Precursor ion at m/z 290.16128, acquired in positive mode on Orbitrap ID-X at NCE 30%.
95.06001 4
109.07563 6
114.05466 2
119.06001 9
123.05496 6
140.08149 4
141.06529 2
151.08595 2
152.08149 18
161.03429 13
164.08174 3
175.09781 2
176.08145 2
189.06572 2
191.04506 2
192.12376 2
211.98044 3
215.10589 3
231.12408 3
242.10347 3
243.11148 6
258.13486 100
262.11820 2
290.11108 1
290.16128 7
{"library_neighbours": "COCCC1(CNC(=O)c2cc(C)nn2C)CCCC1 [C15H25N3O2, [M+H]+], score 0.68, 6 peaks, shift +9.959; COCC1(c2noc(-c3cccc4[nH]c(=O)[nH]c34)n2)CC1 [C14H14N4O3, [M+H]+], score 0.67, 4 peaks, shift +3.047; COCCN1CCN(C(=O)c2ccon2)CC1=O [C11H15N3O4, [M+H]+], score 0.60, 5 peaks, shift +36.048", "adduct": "[M+H]+", "candidate_formulas": "C14H19N5O2 (+0.4 ppm), C14H27NOS2 (+2.1 ppm), C11H23ClF3N3 (+2.6 ppm); 7 CHNOPSFCl formulas within 5 ppm", "formula": "C14H19N5O2", "precursor_ion": "C14H20N5O2+", "smiles": "COc1cc(C)nc(N2CC(OC)(c3ccnn3C)C2)n1"}
